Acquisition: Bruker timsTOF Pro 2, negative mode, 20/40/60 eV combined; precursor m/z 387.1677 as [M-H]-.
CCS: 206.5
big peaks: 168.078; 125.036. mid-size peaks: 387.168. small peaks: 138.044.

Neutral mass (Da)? 388.1747. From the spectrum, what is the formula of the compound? C19H24N4O5. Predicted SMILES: CN1C(=O)NC2(CCN(C(=O)NCC(C)(C)c3ccc4c(c3)OCO4)C2)C1=O.
